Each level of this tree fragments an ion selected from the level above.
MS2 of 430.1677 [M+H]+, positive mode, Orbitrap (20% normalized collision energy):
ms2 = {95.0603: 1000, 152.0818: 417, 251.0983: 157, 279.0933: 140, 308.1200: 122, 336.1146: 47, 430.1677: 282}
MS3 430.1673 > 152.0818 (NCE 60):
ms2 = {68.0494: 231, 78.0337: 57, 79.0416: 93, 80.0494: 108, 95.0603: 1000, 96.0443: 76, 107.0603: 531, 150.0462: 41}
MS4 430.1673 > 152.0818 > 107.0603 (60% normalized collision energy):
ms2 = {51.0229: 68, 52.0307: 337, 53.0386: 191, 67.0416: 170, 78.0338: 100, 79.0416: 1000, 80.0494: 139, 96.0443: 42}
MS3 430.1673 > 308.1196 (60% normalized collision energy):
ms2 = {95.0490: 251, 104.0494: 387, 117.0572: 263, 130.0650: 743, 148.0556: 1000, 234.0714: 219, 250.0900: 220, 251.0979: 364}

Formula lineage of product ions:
C24H21FN5O2+ -(C17H11FN2O)-> C7H10N3O+ -(CH3NO)-> C6H7N2+
C24H21FN5O2+ -(C6H6N2O)-> C18H15FN3O+
- Molecular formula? C24H20FN5O2
- Which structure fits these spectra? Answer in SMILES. c1ccc(-n2cc(CC(=O)NCC(=O)Nc3cccnc3)c(-c3ccc(F)cc3)n2)cc1
